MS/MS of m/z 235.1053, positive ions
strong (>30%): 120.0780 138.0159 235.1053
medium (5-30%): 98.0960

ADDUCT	[M+Na]+
CANDIDATE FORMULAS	C10H16N2O3 (-0.1 ppm), C8H18F2N2S (+1.0 ppm), C5H17ClN6O (+4.0 ppm)
FORMULA	C10H16N2O3
GROUPS	carboxylic acid, urea, piperidine, pyrrolidine
SMILES	CC(NC(=O)N1CC2CCC1C2)C(=O)O
INSTRUMENT	Orbitrap ID-X
COLLISION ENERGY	merged NCE 20/30/60
